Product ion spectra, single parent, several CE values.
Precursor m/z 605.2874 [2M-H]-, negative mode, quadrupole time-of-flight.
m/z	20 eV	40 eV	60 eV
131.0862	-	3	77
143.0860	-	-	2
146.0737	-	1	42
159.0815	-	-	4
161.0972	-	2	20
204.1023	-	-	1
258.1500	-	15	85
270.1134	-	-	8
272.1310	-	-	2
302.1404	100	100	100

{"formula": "C17H21NO4", "smiles": "O=C(N1CCC(C(=O)O)C1)C1(c2ccc(C)c(OC)c2)CC1"}
